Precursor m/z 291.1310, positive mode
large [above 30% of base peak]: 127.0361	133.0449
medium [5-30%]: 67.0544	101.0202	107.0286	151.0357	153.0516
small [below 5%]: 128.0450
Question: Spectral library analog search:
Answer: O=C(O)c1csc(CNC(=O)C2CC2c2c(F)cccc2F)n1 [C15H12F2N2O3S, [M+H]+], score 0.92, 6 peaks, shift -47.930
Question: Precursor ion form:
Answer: [M+H-H2O]+
Question: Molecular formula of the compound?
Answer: C16H18F2N2O2
Question: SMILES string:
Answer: N#CC1(C(=O)NCC(O)Cc2ccc(F)cc2F)CCCC1
Question: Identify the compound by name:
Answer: 1-cyano-N-[3-(2,4-difluorophenyl)-2-hydroxypropyl]cyclopentane-1-carboxamide
Question: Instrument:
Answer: Bruker timsTOF Pro 2
Question: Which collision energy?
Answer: 60 eV
Question: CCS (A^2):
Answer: 165.4
